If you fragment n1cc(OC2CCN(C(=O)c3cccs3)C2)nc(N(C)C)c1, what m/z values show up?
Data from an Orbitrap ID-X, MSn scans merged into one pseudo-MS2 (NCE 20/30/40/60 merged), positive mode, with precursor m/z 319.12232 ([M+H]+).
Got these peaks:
intermediate, 5-30%: m/z 82.99486	95.06021	97.06330	180.04775
dominant, above 30% of base peak: m/z 110.98976	140.08167	319.12209
